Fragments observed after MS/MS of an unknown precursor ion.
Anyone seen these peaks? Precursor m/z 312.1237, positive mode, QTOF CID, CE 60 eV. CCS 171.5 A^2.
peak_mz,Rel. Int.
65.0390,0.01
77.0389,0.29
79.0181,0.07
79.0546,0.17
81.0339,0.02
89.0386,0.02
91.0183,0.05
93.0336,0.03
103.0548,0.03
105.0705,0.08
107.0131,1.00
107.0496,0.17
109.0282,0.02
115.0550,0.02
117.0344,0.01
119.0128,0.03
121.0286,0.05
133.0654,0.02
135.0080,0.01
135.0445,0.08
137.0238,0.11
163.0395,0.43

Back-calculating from [M+H]+, 312.1237 - 1.0073 yields a neutral mass of 311.1164 Da.
How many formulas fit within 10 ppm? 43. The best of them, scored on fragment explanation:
C11H17N7O2S -0.1 ppm, 100%
C15H18FNO5 -1.5 ppm, 100%
C18H17NO4 +2.1 ppm, 100%
C13H18ClN5O2 +4.9 ppm, 100%
C12H18N5O3P +5.5 ppm, 100%
Candidate C18H17NO4 preferred (+2.1 ppm, RDBE 11); candidates such as C11H17N7O2S achieve the same coverage only with more heteroatom kinds.
Fragment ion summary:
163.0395 C9H7O3+, loss of C9H11NO
137.0238 C7H5O3+, loss of C11H13NO
135.0445 C8H7O2+, loss of C10H11NO2
107.0496 C7H7O+, loss of C11H11NO3
107.0131 C6H3O2+, loss of C12H15NO2
79.0546 C6H7+, loss of C12H11NO4
77.0389 C6H5+, loss of C12H13NO4; phenyl
Candidate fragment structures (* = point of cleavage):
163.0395 *C(=O)c1cccc2c1OCCO2
135.0445 *c1cccc2c1OCCO2
107.0496 *Cc1ccccc1O*
79.0546 *c1ccccc1*
The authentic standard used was N-[(2,3-dihydro-1-benzofuran-2-yl)methyl]-2,3-dihydro-1,4-benzodioxine-5-carboxamide, C18H17NO4, SMILES O=C(NCC1Cc2ccccc2O1)c1cccc2c1OCCO2.
